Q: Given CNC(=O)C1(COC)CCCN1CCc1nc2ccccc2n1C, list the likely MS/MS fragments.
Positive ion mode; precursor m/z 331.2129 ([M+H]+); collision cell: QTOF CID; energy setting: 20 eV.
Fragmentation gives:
114.0920:16 153.1028:6 159.0921:2 185.1293:100 331.2136:30
CCS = 179.6
